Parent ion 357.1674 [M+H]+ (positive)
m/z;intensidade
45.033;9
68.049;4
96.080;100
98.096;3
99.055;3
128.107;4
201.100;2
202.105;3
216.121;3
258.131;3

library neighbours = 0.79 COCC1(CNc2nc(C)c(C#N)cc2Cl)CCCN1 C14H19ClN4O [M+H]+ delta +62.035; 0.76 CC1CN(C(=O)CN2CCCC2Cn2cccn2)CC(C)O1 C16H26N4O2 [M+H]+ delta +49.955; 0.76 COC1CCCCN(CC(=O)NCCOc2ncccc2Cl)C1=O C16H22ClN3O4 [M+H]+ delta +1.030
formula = C17H20N6O3
fragments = 96.080 C6H10N+; 68.049 C4H6N+; 45.033 C2H5O+
groups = methoxy; tertiary amine; pyridine; piperidine
smiles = COCc1noc(C2CCCCN2Cc2nc(-c3ccccn3)no2)n1
name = 2-[5-({2-[3-(METHOXYMETHYL)-1,2,4-OXADIAZOL-5-YL]PIPERIDIN-1-YL}METHYL)-1,2,4-OXADIAZOL-3-YL]PYRIDINE
instrument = Orbitrap ID-X
collision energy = NCE 60
